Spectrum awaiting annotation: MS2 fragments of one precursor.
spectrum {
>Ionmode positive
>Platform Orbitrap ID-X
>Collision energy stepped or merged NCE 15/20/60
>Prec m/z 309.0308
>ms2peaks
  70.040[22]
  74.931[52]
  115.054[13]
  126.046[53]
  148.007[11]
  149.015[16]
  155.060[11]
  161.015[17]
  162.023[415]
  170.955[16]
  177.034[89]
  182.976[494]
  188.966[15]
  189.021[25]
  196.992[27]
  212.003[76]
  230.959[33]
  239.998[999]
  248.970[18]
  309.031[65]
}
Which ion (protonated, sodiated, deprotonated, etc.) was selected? [M+H]+
So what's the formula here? C13H10Cl2N4O
Structure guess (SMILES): Clc1ccc(Cl)c(-c2ccc(CNn3cnnc3)o2)c1
Q: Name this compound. N-{[5-(2,5-dichlorophenyl)-2-furyl]methyl}-4H-1,2,4-triazol-4-amine
